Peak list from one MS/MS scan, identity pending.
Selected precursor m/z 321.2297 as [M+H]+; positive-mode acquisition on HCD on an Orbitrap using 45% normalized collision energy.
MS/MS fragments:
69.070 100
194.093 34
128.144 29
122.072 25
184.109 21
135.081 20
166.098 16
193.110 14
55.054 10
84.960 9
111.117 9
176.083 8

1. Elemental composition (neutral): C17H28N4O2
2. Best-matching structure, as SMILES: O=C(Cc1nc(C2CCOCC2)n[nH]1)NCCCC1CCCC1
